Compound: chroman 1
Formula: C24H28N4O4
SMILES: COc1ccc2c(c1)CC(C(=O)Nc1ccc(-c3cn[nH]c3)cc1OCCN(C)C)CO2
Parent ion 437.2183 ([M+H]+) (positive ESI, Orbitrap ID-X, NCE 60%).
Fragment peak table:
72.0804[999] 70.0648[57] 44.0494[31]
